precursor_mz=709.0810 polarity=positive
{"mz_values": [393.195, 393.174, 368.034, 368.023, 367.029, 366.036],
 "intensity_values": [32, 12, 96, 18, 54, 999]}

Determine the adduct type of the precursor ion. [2M+Na]+
Monoisotopic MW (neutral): 343.0461
Neutral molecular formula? C13H14FN3O3S2
Which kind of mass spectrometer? Bruker timsTOF Pro 2
CE: 40 eV
Collision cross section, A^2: 248.2
